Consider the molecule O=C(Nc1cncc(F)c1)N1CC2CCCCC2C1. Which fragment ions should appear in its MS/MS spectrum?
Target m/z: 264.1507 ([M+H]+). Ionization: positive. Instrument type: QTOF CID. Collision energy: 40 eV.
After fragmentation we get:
HIGH (30-100%): 139.031 [C6H4FN2O+]
MID (5-30%): 126.129 [C8H16N+]
LOW (0-5%): 96.025 [C5H3FN+]
